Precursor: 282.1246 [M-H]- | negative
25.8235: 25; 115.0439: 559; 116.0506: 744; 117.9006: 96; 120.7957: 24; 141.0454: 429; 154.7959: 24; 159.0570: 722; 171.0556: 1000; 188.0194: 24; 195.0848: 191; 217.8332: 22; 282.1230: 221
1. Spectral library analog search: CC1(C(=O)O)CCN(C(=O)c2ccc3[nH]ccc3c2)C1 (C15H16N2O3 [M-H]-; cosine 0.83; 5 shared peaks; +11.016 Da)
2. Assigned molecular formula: C16H17N3O2
3. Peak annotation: 171.0556 C10H7N2O-; 159.0570 C9H7N2O-; 116.0506 C8H6N-
4. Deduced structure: Cc1noc(C)c1CCNC(=O)c1cccc2[nH]ccc12
5. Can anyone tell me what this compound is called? N-[2-(3,5-dimethyl-1,2-oxazol-4-yl)ethyl]-1H-indole-4-carboxamide
6. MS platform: Bruker timsTOF Pro 2
7. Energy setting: 40 eV
8. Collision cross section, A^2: 170.2
